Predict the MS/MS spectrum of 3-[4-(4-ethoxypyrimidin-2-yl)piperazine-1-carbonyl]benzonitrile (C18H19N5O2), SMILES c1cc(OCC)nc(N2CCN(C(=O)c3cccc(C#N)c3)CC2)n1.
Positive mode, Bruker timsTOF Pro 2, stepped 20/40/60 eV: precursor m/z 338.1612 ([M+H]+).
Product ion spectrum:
102.0347(371)
130.0305(717)
138.0670(38)
173.0715(51)
179.0932(28)
310.1307(201)
338.1615(1000)
Ion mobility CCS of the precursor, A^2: 179.9
